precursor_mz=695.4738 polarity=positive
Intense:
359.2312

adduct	[2M+Na]+
neutral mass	336.2413
formula	C19H32N2O3
instrument	Bruker timsTOF Pro 2
collision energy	60 eV
ccs	265.5
